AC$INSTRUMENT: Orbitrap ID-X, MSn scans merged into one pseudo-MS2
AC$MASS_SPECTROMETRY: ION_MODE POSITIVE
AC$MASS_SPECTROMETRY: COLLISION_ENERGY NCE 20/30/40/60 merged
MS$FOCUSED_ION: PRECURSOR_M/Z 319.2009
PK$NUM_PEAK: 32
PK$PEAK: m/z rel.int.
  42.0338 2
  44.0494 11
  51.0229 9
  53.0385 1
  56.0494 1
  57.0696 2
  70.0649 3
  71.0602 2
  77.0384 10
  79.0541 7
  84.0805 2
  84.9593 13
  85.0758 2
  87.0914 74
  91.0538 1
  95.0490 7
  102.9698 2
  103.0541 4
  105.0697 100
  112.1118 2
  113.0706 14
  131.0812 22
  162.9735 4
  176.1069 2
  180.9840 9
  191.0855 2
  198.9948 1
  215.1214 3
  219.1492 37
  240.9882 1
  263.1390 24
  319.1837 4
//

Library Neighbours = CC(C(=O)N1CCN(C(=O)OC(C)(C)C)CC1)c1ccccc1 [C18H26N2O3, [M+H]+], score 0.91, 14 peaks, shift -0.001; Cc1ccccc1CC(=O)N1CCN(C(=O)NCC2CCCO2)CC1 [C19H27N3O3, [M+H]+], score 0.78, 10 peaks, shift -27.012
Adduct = [M+H]+
Formula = C18H26N2O3
Fragments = 263.1390 C14H19N2O3+; 219.1492 C13H19N2O+; 131.0812 C5H11N2O2+; 113.0706 C5H9N2O+; 105.0697 C8H9+; 87.0914 C4H11N2+; 77.0384 C6H5+; 44.0494 C2H6N+
Smiles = Cc1ccccc1CC(=O)N1CCN(C(=O)OC(C)(C)C)CC1
